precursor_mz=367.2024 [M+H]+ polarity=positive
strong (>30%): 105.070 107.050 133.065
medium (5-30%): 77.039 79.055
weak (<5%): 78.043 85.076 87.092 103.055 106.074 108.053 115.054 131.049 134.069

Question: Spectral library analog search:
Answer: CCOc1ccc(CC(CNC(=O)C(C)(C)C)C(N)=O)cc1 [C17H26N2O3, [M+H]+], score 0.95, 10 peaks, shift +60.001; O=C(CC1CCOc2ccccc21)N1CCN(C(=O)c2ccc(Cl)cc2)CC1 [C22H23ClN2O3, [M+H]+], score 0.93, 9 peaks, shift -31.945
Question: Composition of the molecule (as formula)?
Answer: C22H26N2O3
Question: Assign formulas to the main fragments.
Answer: 133.065 C9H9O+; 107.050 C7H7O+; 105.070 C8H9+; 79.055 C6H7+; 77.039 C6H5+
Question: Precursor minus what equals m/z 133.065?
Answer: C13H18N2O2
Question: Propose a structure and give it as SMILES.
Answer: O=C(CC1CCOc2ccccc21)N1CCN(Cc2cccc(O)c2)CC1
Question: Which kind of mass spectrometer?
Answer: Bruker timsTOF Pro 2
Question: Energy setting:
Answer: 60 eV
Question: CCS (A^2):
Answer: 186.8
